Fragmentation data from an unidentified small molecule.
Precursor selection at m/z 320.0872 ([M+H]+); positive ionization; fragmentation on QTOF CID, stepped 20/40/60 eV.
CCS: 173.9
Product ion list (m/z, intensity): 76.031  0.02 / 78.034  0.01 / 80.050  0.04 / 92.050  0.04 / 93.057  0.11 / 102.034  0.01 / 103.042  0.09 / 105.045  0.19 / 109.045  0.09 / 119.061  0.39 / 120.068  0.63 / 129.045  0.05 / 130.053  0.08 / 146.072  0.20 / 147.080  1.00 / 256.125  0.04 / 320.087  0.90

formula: C15H14FN3O2S
smiles: Cc1cc2[nH]ncc2cc1NS(=O)(=O)Cc1cccc(F)c1
